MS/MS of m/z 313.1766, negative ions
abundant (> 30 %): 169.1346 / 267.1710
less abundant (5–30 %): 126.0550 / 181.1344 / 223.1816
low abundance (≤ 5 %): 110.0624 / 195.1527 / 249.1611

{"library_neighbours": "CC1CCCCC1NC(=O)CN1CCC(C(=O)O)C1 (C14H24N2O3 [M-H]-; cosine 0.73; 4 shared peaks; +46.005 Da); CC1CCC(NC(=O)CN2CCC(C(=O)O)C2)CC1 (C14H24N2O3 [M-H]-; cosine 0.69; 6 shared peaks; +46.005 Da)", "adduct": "[M+HCOO]-", "candidate_formulas": "C14H24N2O3 (-1.1 ppm), C8H25N6O2P (+2.7 ppm), C11H25FN2O4 (-5.4 ppm), C14H27ClF2 (+5.5 ppm), C12H23F3N2O (+8.0 ppm); 10 CHNOPSFCl formulas within 10 ppm", "formula": "C14H24N2O3", "fragments": "267.1710 C14H23N2O3-; 223.1816 C13H23N2O-; 169.1346 C9H17N2O-", "smiles": "O=C(CN1CCC(C(=O)O)C1)NC1CCCCCC1", "instrument": "Bruker timsTOF Pro 2", "collision_energy": "40 eV", "ccs": "175.2"}
